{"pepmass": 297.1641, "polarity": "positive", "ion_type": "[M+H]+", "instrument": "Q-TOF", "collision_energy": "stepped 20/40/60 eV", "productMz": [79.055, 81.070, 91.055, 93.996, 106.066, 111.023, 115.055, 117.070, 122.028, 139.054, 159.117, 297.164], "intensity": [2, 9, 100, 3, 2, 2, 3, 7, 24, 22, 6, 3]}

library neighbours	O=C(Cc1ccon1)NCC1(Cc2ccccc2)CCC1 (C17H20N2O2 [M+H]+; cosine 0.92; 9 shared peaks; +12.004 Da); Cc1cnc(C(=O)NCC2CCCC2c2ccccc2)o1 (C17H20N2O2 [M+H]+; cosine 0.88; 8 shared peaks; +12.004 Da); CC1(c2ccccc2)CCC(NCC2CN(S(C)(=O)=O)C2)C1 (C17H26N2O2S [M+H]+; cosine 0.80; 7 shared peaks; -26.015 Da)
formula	C15H24N2O2S
fragments	159.117 C12H15+, 122.028 C3H8NO2S+, 117.070 C9H9+, 91.055 C7H7+, 81.070 C6H9+
smiles	CCN(C)S(=O)(=O)NCC1(Cc2ccccc2)CCC1
name	{[(1-benzylcyclobutyl)methyl]sulfamoyl}(ethyl)methylamine
